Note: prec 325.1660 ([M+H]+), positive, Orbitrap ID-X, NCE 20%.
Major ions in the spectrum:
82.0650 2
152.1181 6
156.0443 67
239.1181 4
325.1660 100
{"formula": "C18H20N4O2", "smiles": "O=C(c1cncc2ccccc12)N1CCC(N2CCNC2=O)CC1"}
